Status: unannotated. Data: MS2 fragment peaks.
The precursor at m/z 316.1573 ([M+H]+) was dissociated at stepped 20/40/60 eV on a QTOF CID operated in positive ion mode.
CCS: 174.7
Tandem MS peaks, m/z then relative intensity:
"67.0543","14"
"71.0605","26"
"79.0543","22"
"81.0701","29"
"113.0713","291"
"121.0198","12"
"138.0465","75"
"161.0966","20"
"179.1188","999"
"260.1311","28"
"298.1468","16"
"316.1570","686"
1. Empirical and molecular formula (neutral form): C16H18FN5O
2. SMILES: CCc1nnc(CC2CCC(Nc3ncc(C#N)cc3F)C2)o1
